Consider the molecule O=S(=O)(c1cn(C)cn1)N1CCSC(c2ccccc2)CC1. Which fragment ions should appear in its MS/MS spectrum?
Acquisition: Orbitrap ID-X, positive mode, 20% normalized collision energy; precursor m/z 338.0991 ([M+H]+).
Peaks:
> 88.021:3% "C3H6NS+"
> 95.060:4%
> 117.070:57% "C9H9+"
> 174.033:7% "C5H8N3O2S+"
> 234.037:100% "C7H12N3O2S2+"
> 338.099:8% "C15H20N3O2S2+"
